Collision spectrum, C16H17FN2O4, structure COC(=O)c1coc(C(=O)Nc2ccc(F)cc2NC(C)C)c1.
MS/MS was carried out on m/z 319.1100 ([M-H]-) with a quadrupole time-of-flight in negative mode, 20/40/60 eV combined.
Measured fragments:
high, > 30 % at m/z 125.0248 [C6H5O3-], 151.0317 [C7H4FN2O-], 193.0784 [C10H10FN2O-], 319.1106 [C16H16FN2O4-].
mid, 5–30 % at m/z 65.0043, 149.0523 [C8H6FN2-], 150.0235 [C7H3FN2O-].
low, ≤ 5 % at m/z 131.0252 [C7H3N2O-].
